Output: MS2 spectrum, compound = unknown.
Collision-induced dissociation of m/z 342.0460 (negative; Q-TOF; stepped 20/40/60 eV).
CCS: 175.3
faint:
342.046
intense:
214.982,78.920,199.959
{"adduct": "[M-H]-", "formula": "C13H18BrN3O3", "smiles": "COc1ncc(NC(=O)NC2CC(CO)C2)c(C)c1Br"}
